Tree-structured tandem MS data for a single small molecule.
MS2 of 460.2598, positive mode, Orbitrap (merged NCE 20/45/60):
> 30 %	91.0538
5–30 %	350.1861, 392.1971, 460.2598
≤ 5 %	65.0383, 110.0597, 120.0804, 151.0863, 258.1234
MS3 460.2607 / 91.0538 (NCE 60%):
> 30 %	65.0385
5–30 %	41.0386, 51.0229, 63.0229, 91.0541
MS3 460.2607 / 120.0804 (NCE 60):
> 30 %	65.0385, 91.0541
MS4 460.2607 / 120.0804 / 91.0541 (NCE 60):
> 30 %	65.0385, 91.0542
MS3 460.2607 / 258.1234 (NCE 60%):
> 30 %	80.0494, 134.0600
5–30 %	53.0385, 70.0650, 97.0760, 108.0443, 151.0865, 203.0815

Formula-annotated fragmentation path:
C28H34N3O3+, minus C21H27N3O3 gives C7H7+
C28H34N3O3+, minus C20H24N2O3 gives C8H10N+, minus CH3N gives C7H7+
C28H34N3O3+, minus C14H18O gives C14H16N3O2+
Precursor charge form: [M+H-H2O]+. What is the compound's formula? C28H35N3O4. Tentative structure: COc1ccc(C(=O)N(C2CCCC2)C2(C(=O)NCc3ccccc3)CCN(C(C)=O)CC2)cc1. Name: 1-ACETYL-N-BENZYL-4-(N-CYCLOPENTYL4-METHOXYBENZAMIDO)PIPERIDINE-4-CARBOXAMIDE.
